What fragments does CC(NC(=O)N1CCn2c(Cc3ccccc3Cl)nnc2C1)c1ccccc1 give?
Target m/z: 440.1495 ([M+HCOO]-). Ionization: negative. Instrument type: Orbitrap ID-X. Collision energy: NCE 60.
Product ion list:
strong (>30%): 44.998
medium (5-30%): 205.040 237.030 247.075
weak (<5%): 169.064
